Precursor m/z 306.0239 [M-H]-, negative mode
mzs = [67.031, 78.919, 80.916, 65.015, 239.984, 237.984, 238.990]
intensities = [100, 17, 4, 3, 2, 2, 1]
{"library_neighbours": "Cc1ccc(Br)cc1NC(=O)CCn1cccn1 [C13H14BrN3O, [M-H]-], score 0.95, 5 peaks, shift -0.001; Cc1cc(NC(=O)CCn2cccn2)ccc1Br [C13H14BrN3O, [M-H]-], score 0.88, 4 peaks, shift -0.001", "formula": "C13H14BrN3O", "diagnostic_ions": "78.919 = bromide", "groups": "amide; benzene ring; pyrazole; aryl bromide", "smiles": "Cc1cc(Br)ccc1NC(=O)CCn1cccn1", "instrument": "Bruker timsTOF Pro 2", "collision_energy": "40 eV", "ccs": "163.6"}
